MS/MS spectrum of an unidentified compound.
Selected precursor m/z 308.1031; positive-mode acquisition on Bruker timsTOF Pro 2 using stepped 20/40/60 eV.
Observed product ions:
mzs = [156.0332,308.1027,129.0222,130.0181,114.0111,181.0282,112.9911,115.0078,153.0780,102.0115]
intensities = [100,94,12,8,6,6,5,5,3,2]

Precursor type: [M+H]+
Give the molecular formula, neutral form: C12H14ClN7O
Report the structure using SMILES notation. CN1CCn2c(CN(C)c3ncc(Cl)cn3)nnc2C1=O
